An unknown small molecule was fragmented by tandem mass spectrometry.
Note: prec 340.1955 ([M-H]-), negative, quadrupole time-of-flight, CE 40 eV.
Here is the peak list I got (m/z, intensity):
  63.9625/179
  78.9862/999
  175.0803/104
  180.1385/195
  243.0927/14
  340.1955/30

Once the [M-H]- adduct is accounted for, M = 340.1955 + 1.0073 = 341.2028 Da.
Mass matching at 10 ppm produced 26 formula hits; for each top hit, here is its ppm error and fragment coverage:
C18H31NO3S +0.9 ppm, 100%
C15H32FNO4S -2.4 ppm, 86%
C12H32N5O2PS +3.9 ppm, 99%
C14H30F2N3O2P -4.7 ppm, 87%
C11H28FN7O2S +5.4 ppm, 99%
Since C18H31NO3S explains more fragment intensity than any rival, it was chosen (+0.9 ppm, RDBE 4).
Which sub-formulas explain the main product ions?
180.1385 C11H18NO-, loss of C7H12O2S
175.0803 C8H15O2S-, loss of C10H15NO
78.9862 CH3O2S-, loss of C17H27NO
63.9625 O2S-, loss of C18H30NO
Structural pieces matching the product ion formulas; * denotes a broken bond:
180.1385 *CC(=O)NC(C)C1CC2CCC1C2
175.0803 *CS(=O)(=O)CC1CCCCC1
The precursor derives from N-(1-{bicyclo[2.2.1]heptan-2-yl}ethyl)-2-cyclohexylmethanesulfonylacetamide (C18H31NO3S), SMILES CC(NC(=O)CS(=O)(=O)CC1CCCCC1)C1CC2CCC1C2.
